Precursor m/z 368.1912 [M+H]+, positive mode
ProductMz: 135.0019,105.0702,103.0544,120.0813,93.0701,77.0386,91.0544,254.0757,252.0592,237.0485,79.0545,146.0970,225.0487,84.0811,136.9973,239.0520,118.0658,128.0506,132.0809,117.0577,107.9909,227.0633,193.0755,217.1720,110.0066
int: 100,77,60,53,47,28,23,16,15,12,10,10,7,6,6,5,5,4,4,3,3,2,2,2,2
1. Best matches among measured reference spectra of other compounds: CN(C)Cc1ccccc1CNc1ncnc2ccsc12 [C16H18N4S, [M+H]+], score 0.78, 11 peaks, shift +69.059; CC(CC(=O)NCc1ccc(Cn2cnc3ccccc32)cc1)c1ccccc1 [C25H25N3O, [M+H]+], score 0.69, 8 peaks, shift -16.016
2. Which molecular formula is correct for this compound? C20H25N5S
3. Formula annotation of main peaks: 135.0019 C6H3N2S+; 105.0702 C8H9+; 103.0544 C8H7+
4. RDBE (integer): 11
5. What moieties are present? tertiary amine; benzene ring; piperazine; thiophene; pyrimidine
6. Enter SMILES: c12ccsc1ncnc2NCc1ccccc1CN1CCN(CC)CC1
7. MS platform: Bruker timsTOF Pro 2
8. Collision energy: 60 eV
9. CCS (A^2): 186.6
